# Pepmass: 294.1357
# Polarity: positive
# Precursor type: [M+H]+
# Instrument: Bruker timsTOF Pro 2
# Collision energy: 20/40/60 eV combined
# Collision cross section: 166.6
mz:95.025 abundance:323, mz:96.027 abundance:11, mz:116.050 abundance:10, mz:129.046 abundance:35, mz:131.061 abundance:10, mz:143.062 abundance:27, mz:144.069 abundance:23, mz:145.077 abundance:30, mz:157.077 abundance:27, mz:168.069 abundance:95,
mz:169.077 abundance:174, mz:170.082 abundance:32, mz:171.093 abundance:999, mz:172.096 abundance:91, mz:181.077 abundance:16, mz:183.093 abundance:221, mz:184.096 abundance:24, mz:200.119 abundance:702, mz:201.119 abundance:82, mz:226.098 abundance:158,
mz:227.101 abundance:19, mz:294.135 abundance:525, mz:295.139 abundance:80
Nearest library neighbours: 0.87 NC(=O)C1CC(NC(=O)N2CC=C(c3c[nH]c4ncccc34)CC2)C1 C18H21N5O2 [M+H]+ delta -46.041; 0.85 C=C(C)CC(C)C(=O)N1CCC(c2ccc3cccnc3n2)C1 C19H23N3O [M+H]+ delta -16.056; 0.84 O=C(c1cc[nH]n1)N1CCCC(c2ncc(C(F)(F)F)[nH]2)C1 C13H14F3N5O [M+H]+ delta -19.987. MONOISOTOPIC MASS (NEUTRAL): 293.1277. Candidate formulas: C16H15N5O (+2.6 ppm), C15H20ClN3O (-3.6 ppm), C13H21F2NO2S (+7.9 ppm), C13H25ClNO2P (-9.3 ppm); 23 CHNOPSFCl formulas within 10 ppm. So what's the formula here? C16H15N5O. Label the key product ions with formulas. 226.098 C13H12N3O+; 200.119 C12H14N3+; 183.093 C12H11N2+; 171.093 C11H11N2+; 169.077 C11H9N2+; 168.069 C11H8N2+; 129.046 C8H5N2+; 95.025 C4H3N2O+. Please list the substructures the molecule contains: amide; pyridine; pyrrolidine; pyrazole. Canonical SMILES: O=C(c1cn[nH]c1)N1CCC(c2ccc3cccnc3n2)C1.
